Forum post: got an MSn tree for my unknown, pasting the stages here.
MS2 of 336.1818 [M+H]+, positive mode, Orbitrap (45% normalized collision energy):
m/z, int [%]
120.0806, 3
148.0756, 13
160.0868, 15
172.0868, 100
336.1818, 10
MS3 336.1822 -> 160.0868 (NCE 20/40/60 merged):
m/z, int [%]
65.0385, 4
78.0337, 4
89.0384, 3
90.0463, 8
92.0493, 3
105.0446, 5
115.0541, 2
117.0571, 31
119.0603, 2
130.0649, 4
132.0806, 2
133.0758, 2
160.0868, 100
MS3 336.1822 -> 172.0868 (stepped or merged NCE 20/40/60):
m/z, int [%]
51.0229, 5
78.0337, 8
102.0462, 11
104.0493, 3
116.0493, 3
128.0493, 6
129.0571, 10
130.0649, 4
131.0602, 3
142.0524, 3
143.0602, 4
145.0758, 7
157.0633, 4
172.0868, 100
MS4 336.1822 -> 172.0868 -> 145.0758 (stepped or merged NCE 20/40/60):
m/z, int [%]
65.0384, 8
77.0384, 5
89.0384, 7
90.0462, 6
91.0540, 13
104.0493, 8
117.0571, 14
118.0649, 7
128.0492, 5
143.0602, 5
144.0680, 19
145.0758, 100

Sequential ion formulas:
C19H22N5O+ -(C10H12N2O)-> C9H10N3+
C19H22N5O+ -(C9H12N2O)-> C10H10N3+ -(CHN)-> C9H9N2+
{"formula": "C19H21N5O", "smiles": "c1ccc(-c2cc(CNC(=O)c3cccc(N(C)C)c3)n(C)n2)cn1"}
